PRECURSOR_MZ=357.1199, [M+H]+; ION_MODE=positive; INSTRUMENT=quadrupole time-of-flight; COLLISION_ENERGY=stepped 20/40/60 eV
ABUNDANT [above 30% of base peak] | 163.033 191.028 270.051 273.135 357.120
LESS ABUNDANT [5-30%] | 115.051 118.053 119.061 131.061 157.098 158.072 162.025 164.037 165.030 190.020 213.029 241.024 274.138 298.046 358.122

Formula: C15H18F2N4O2S
Groups: amide; thioether; benzene ring; imidazole
Smiles: CC(C)NC(=O)CNC(=O)Cn1c(SC(F)F)nc2ccccc21
